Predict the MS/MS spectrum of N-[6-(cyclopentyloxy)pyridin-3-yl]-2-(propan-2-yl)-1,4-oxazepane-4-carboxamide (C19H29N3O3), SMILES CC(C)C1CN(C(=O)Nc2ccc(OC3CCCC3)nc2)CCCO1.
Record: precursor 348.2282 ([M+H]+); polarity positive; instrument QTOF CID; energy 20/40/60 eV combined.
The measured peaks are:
mz <- c(91.030, 119.024, 137.035, 144.139, 280.167, 348.229)
intensity <- c(3, 30, 100, 21, 70, 6)
assignment <- c("C5H3N2+", "C6H3N2O+", "C6H5N2O2+", "C8H18NO+", "C14H22N3O3+", "C19H30N3O3+")
Collision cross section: 197.4
